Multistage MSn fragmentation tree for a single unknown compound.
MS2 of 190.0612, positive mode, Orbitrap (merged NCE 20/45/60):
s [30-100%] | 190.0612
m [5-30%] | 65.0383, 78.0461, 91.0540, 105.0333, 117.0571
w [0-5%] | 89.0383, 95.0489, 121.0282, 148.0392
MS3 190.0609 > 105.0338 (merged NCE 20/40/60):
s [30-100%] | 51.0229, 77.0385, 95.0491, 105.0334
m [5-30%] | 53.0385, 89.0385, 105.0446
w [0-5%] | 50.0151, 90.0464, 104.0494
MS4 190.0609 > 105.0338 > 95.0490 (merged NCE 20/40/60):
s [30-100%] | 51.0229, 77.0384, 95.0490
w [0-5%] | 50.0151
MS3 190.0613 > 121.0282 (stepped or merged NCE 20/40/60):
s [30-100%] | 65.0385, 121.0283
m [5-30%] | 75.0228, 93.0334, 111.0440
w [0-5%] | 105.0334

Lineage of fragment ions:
C9H8N3O2+ -(C2H3N3O)-> C7H5O+
C9H8N3O2+ -(C2H3N3)-> C7H5O2+
1. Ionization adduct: [M+H]+
2. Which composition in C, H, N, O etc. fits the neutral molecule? C9H7N3O2
3. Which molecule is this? 3-(1H-1,2,3-triazol-1-yl)benzoic acid
4. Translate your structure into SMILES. O=C(O)c1cccc(-n2ccnn2)c1
